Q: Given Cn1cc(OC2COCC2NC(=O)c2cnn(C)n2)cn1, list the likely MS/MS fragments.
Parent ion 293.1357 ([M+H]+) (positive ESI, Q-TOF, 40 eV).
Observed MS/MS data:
82.0653 [22]
83.0243 [70]
94.0654 [49]
99.0556 [38]
110.0351 [1000]
111.0555 [122]
121.0764 [23]
137.0717 [21]
139.0870 [39]
149.0722 [39]
167.0822 [56]
179.0937 [119]
